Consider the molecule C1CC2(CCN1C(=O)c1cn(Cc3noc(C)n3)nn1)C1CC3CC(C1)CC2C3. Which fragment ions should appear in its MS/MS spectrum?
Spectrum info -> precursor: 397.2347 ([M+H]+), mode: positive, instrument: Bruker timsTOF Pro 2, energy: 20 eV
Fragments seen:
strong (>30%): 397.235 [C21H29N6O2+] 204.175 [C14H22N+]
medium (5-30%): 166.063 369.230 204.140 [C13H18NO+] 285.197
weak (<5%): 327.219 206.192 [C14H24N+] 341.234
Ion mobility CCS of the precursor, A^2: 201.5
